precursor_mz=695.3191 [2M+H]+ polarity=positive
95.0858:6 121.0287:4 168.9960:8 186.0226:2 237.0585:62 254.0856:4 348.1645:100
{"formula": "C19H25NO3S", "smiles": "O=C(NCC1(C2CC2)CC1)c1ccc(S(=O)(=O)C2CCCC2)cc1", "instrument": "Bruker timsTOF Pro 2", "collision_energy": "20/40/60 eV combined", "ccs": "267.4"}
